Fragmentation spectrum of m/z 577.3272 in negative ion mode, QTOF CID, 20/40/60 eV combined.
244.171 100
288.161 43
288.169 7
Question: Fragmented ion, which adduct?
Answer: [2M-H]-
Question: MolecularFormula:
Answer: C17H23NO3
Question: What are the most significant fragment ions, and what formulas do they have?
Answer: 288.161 C17H22NO3-; 244.171 C16H22NO-
Question: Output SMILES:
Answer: O=C(O)C(c1ccccc1)N1CCC2(O)CCCCC2C1
Question: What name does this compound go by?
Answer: rac-2-[(4aR,8aR)-4a-hydroxy-decahydroisoquinolin-2-yl]-2-phenylacetic acid
